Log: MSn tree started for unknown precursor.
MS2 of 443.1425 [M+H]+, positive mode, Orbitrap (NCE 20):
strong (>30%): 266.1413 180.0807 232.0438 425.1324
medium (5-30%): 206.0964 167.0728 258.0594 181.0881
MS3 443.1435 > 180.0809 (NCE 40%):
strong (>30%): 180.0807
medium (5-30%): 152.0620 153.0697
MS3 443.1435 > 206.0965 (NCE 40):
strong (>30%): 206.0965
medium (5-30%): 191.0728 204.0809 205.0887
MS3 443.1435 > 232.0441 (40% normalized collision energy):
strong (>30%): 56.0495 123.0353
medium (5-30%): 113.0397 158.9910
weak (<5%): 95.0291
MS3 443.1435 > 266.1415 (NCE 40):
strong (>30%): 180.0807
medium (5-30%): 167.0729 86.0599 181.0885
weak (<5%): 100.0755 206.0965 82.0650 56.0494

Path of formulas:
C23H24FN2O4S+ -(C10H14FNO4S)-> C13H10N+
C23H24FN2O4S+ -(C8H12FNO4S)-> C15H12N+
C23H24FN2O4S+ -(C14H13NO)-> C9H11FNO3S+
Which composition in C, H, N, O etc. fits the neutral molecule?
C23H23FN2O4S
Give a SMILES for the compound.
O=S(=O)(c1ccc(F)cc1)N(CCO)CC(O)Cn1c2ccccc2c2ccccc21
